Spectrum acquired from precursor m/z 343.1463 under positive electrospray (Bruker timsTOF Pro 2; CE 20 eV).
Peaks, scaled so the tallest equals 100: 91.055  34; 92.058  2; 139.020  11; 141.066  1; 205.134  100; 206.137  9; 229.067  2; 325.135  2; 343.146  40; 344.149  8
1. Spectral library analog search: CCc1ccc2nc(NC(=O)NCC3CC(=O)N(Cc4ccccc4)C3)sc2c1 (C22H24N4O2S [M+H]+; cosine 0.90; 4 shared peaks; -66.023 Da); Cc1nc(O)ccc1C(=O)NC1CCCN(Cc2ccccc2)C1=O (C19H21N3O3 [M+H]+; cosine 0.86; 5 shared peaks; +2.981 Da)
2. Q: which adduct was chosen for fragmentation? [M+H]+
3. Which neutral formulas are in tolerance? C20H23O3P (+1.6 ppm), C19H19FN2O3 (+3.1 ppm), C17H21F3N2S (+3.7 ppm), C12H16F2N8O2 (+7.6 ppm), C24H19FO (-8.7 ppm); 64 CHNOPSFCl formulas within 10 ppm
4. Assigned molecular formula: C19H19FN2O3
5. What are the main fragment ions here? 205.134 C12H17N2O+, 139.020 C7H4FO2+
6. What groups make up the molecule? amide, lactam, phenol, benzene ring, aryl fluoride
7. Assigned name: N-[(1-benzyl-5-oxopyrrolidin-3-yl)methyl]-4-fluoro-2-hydroxybenzamide
8. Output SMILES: O=C(NCC1CC(=O)N(Cc2ccccc2)C1)c1ccc(F)cc1O
